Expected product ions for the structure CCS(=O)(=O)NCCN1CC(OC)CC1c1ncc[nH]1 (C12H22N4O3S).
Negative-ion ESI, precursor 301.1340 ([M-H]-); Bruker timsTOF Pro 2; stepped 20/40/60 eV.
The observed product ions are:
strong (>30%): 301.135 209.141 151.055 108.013
medium (5-30%): 117.046 123.023 269.109 177.115 79.982 148.088 107.062 133.065
